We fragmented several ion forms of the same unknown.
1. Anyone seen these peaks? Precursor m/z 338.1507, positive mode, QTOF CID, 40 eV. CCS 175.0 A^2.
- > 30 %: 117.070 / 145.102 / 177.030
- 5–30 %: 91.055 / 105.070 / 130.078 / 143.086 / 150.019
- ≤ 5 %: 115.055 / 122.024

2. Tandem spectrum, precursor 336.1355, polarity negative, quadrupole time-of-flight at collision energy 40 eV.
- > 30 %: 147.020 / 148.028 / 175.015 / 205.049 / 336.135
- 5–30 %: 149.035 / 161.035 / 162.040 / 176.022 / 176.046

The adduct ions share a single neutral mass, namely 337.1434 from 338.1507 as [M+H]+; 337.1428 from 336.1355 as [M-H]-.
1. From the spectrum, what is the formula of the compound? C19H19N3O3
2. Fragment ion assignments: from the [M-H]- precursor, 205.049 C9H7N3O3-; 175.015 C8H3N2O3-; 149.035 C7H5N2O2-; 148.028 C7H4N2O2-; 147.020 C7H3N2O2-
3. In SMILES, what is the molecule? Cc1oc2nc[nH]c(=O)c2c1C(=O)NCC1CCCc2ccccc21
